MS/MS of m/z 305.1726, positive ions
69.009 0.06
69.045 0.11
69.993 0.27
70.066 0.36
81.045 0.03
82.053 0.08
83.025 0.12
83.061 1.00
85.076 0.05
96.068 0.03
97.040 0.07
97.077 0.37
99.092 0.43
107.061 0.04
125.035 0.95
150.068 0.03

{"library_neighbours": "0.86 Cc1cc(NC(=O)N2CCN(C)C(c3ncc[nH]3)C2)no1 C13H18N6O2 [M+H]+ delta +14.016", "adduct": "[M+H]+", "formula": "C14H20N6O2", "precursor_ion": "C14H21N6O2+", "fragments": "125.035 C5H5N2O2+, 99.092 C5H11N2+, 97.077 C5H9N2+, 83.061 C4H7N2+, 70.066 C4H8N+", "smiles": "Cc1cc(NC(=O)N2CCN(C)C(c3nccn3C)C2)no1", "name": "4-methyl-N-(5-methyl-1,2-oxazol-3-yl)-3-(1-methyl-1H-imidazol-2-yl)piperazine-1-carboxamide", "instrument": "Bruker timsTOF Pro 2", "collision_energy": "60 eV", "ccs": "167.1"}
